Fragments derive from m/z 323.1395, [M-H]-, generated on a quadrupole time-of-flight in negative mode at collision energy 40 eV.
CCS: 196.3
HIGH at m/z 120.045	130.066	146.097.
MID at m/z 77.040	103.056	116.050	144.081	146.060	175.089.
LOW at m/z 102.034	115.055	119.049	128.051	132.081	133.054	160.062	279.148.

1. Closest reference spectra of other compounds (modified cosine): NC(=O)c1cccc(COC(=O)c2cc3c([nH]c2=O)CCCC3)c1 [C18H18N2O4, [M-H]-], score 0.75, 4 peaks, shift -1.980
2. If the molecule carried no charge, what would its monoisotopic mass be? 324.1474
3. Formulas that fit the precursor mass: C15H24F3O2P (+0.5 ppm), C19H20N2O3 (-1.9 ppm), C15H16N8O (+6.4 ppm); 43 CHNOPSFCl formulas within 10 ppm
4. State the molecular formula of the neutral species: C19H20N2O3
5. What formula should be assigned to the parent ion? C19H19N2O3-
6. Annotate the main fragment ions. 175.089 C10H11N2O-; 146.097 C10H12N-; 146.060 C9H8NO-; 144.081 C10H10N-; 130.066 C9H8N-; 120.045 C7H6NO-; 116.050 C8H6N-; 77.040 C6H5-
7. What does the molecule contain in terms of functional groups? carboxylic acid, amide, tertiary amine, benzene ring
8. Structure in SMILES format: c1cc(C(=O)O)ccc1C(=O)NCCN1CCc2ccccc2C1
